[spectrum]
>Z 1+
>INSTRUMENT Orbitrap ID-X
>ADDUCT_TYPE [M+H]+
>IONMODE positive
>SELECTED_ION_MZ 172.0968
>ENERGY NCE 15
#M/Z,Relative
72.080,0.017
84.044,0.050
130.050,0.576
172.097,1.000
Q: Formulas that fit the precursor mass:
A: C8H13NO3 (-0.1 ppm)
Q: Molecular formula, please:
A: C8H13NO3
Q: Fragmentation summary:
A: 130.050 C5H8NO3+; 84.044 C4H6NO+
